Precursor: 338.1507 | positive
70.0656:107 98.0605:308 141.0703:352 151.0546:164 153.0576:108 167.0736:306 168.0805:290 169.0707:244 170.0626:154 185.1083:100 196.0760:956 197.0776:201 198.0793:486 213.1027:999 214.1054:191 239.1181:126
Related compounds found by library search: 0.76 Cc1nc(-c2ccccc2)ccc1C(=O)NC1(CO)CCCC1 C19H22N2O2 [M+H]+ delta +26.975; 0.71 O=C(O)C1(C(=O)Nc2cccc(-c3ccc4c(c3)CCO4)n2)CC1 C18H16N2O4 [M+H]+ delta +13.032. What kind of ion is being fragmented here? [M+H]+. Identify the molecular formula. C19H19N3O3. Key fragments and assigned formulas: 239.1181 C15H15N2O+; 213.1027 C13H13N2O+; 198.0793 C12H10N2O+; 196.0760 C13H10NO+; 168.0805 C12H10N+; 167.0736 C12H9N+; 151.0546 C12H7+; 98.0605 C5H8NO+. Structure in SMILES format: O=C1CCCC(C(=O)Nc2cccc(-c3ccc4c(c3)CCO4)n2)N1. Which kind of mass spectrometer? Bruker timsTOF Pro 2. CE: 60 eV. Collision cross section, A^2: 186.5.
